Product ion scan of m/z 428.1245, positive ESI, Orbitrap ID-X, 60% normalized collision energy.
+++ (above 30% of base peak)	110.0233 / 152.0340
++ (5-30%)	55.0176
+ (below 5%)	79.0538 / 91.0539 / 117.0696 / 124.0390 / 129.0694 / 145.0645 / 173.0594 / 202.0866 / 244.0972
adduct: [M+H]+
formula: C23H22ClNO5
groups: ester; imide; ketone; benzene ring; aryl chloride
smiles: CC(OC(=O)CCN1C(=O)C2C3C=CC(C4CC34)C2C1=O)C(=O)c1cccc(Cl)c1
